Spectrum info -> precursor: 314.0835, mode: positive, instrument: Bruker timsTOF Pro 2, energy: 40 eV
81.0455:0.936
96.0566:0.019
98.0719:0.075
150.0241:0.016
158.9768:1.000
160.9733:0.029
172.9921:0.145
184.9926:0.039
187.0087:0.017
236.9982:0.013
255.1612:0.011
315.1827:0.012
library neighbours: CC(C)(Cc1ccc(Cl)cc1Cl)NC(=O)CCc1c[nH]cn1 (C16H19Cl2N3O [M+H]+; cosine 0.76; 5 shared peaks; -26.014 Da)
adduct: [M+H]+
formula: C14H17Cl2N3O
precursor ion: C14H18Cl2N3O+
smiles: COCCC(NCc1cc[nH]n1)c1ccc(Cl)c(Cl)c1
